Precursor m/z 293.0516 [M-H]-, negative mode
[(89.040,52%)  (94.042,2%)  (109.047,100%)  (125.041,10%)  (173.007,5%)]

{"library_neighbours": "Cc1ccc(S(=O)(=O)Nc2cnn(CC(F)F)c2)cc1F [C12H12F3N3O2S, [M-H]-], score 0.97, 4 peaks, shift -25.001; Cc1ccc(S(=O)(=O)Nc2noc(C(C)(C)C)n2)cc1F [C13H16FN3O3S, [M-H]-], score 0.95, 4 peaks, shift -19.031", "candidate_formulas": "C12H11FN4O2S (+0.7 ppm), C7H14F3N2O5P (-1.2 ppm), C14H15ClN2OS (-1.7 ppm), C9H15ClF4N2S (+2.8 ppm), C17H11ClN2O (+9.8 ppm); 61 CHNOPSFCl formulas within 10 ppm", "formula": "C12H11FN4O2S", "fragments": "173.007 C7H6FO2S-; 109.047 C7H6F-", "smiles": "Cc1cc(F)cc(S(=O)(=O)Nc2cnn(CC#N)c2)c1", "instrument": "Bruker timsTOF Pro 2", "collision_energy": "60 eV", "ccs": "164.0"}
